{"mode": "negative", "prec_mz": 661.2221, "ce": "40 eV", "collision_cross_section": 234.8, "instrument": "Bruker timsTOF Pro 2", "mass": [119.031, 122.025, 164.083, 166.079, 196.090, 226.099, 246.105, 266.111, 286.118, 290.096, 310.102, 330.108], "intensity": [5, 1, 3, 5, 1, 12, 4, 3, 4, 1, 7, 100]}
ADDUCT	[2M-H]-
FORMULA	C14H16F3N3O3
PRECURSOR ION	C28H31F6N6O6-
FRAGMENTS	286.118 C13H15F3N3O-, 266.111 C13H14F2N3O-, 246.105 C13H13FN3O-, 164.083 C8H10N3O-, 119.031 C5H5F2O-
SMILES	CN(C)c1ccc(C(=O)N2CC(C(=O)O)C(C(F)(F)F)C2)cn1
